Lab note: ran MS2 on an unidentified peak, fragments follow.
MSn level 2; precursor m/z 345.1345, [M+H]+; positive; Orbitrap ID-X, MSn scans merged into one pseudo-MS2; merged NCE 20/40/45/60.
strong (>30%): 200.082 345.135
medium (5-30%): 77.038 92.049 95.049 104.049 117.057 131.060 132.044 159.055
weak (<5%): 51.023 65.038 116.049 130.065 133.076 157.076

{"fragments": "200.082 C11H10N3O+; 117.057 C8H7N+; 77.038 C6H5+", "formula": "C20H16N4O2", "rdbe": "15", "smiles": "c1cccc(-c2cc(C(=O)Nc3cc(C)nn3-c3ccccc3)no2)c1"}
